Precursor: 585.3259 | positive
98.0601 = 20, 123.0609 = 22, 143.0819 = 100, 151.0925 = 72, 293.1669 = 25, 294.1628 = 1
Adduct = [2M+H]+
Neutral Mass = 292.1587
Formula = C16H21FN2O2
Groups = amide, lactam, benzene ring, aryl fluoride
Smiles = CCC(NC(=O)C1CCCC(=O)N1)c1ccc(C)c(F)c1
Name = (2R)-N-[(1S)-1-(3-fluoro-4-methylphenyl)propyl]-6-oxopiperidine-2-carboxamide
Instrument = Bruker timsTOF Pro 2
Collision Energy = 40 eV
Ccs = 222.4
